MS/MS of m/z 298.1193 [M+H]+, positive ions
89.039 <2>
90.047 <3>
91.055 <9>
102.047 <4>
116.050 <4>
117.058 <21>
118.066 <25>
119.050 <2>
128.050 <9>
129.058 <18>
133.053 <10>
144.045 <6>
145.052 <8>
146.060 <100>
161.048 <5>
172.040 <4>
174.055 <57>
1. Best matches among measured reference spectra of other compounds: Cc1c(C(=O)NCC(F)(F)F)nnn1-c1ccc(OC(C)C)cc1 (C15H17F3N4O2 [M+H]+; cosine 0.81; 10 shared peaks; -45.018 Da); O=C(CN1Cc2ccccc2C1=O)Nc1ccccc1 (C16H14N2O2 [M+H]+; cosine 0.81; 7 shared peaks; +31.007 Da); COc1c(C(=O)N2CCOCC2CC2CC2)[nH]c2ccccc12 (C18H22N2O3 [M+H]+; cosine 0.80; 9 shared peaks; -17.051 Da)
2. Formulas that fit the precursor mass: C9H21ClN5O2P (-0.4 ppm), C16H15N3O3 (+2.3 ppm), C10H16N7O2P (+5.8 ppm), C12H21ClFNO4 (-7.7 ppm); 32 CHNOPSFCl formulas within 10 ppm
3. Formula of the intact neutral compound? C16H15N3O3
4. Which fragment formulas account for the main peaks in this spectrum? 174.055 C10H8NO2+, 146.060 C9H8NO+, 118.066 C8H8N+
5. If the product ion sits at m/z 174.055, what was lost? C6H8N2O
6. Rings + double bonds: 11
7. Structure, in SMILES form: COc1cc2ccncc2cc1OCc1noc(C2CC2)n1
8. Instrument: Bruker timsTOF Pro 2
9. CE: 60 eV
10. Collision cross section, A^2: 174.6
